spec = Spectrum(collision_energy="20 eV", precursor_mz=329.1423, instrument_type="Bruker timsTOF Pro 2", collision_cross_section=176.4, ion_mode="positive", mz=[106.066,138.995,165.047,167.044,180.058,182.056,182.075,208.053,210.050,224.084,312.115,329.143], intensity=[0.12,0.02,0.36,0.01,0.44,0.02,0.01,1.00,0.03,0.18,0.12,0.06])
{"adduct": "[M+H]+", "formula": "C19H21ClN2O", "smiles": "c1(C2CCCN2C(=O)CC(N)c2ccccc2)ccc(Cl)cc1"}
